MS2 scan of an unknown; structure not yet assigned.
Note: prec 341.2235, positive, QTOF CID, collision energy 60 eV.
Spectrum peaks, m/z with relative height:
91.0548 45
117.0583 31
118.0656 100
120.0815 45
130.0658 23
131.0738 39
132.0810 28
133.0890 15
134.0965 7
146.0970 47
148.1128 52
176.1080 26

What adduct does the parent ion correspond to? [M+H]+. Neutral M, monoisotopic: 340.2151. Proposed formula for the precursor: C21H29N2O2+. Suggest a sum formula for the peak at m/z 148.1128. C10H14N+. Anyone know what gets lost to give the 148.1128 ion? C11H15NO2. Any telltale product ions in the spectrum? 91.0548 = benzyl/tropylium. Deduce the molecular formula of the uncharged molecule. C21H28N2O2. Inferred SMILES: CCOC(CNCc1ccccc1N1CCOCC1)c1ccccc1.
